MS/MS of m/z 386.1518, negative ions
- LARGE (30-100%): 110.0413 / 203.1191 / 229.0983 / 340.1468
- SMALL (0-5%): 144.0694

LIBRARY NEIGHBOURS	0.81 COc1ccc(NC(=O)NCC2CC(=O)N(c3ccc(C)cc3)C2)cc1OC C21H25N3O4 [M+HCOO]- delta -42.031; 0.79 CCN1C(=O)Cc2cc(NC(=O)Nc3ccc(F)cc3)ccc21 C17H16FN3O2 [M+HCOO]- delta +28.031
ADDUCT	[M+HCOO]-
FORMULA	C19H20FN3O2
SMILES	CCC(=O)N1CCc2ccc(NC(=O)Nc3ccccc3F)cc2C1
INSTRUMENT	Orbitrap ID-X
COLLISION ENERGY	20% (normalized)
